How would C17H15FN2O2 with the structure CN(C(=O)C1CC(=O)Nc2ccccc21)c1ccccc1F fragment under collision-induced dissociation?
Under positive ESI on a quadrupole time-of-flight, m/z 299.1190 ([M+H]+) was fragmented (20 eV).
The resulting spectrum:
# ABUNDANT (> 30 %)
146.0608
# LESS ABUNDANT (5–30 %)
126.0720 [C7H9FN+], 299.1206 [C17H16FN2O2+]
# LOW ABUNDANCE (≤ 5 %)
128.0500 [C9H6N+]
CCS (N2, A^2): 163.7
